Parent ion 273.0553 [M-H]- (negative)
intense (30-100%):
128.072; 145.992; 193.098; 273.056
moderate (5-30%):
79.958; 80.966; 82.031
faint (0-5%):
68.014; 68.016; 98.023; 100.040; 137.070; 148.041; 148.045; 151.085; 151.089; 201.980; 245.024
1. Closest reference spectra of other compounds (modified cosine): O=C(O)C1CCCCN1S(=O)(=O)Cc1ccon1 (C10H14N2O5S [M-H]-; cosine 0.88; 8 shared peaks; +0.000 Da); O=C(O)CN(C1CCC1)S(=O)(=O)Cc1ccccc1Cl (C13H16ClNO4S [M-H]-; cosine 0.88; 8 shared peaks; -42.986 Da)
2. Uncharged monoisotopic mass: 274.0623
3. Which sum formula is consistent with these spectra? C10H14N2O5S
4. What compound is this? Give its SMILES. O=C(O)CN(C1CCC1)S(=O)(=O)Cc1ccon1
5. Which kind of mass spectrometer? Bruker timsTOF Pro 2
6. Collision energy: 20 eV
7. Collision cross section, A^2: 156.1
